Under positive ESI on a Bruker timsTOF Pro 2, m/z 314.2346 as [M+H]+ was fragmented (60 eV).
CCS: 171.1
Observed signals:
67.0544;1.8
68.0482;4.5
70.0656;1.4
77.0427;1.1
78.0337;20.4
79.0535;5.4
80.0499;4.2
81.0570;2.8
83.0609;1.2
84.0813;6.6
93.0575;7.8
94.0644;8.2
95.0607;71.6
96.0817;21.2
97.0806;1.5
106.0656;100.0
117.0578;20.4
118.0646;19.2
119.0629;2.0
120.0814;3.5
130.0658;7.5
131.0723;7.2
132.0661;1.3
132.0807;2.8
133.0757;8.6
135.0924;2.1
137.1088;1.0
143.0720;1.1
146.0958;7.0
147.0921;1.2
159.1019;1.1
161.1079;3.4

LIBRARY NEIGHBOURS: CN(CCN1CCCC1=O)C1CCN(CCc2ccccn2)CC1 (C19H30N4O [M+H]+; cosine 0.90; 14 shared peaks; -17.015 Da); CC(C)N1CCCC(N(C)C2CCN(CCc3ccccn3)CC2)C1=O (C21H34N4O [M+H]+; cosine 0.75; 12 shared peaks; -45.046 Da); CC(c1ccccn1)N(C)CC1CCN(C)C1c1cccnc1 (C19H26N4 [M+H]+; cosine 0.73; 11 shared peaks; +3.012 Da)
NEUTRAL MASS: 313.2266
FORMULA: C18H27N5
FRAGMENTS: 106.0656 C7H8N+, 96.0817 C6H10N+, 95.0607 C5H7N2+
SMILES: CN(Cc1nccn1C)C1CCN(CCc2ccccn2)CC1
